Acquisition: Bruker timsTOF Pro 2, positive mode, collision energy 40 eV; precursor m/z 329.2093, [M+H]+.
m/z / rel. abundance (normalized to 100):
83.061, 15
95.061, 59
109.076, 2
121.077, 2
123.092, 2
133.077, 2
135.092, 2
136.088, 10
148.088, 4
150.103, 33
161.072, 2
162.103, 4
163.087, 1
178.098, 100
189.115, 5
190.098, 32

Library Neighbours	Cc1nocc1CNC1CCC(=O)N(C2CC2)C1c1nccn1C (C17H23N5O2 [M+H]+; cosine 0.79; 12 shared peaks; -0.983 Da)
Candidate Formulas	C17H24N6O (+2.6 ppm), C16H29ClN4O (-2.9 ppm), C14H28N6OS (-7.6 ppm); 25 CHNOPSFCl formulas within 10 ppm
Formula	C17H24N6O
Fragments	190.098 C10H12N3O+; 189.115 C10H13N4+; 178.098 C9H12N3O+; 162.103 C9H12N3+; 150.103 C8H12N3+; 136.088 C7H10N3+; 95.061 C5H7N2+; 83.061 C4H7N2+
Smiles	Cc1c[nH]nc1CNC1CCC(=O)N(C2CC2)C1c1nccn1C
Name	(5R,6R)-1-cyclopropyl-6-(1-methyl-1H-imidazol-2-yl)-5-{[(4-methyl-1H-pyrazol-3-yl)methyl]amino}piperidin-2-one
